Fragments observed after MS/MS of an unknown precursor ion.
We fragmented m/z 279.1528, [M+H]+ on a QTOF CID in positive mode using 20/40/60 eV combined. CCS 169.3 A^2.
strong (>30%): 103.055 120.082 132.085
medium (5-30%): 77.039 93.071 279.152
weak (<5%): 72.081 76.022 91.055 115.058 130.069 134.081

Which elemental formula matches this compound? C15H22N2OS
Which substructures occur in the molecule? amide, primary amine, thioether, benzene ring
Give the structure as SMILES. CCC1CN(C(=O)C(N)Cc2ccccc2)CCS1
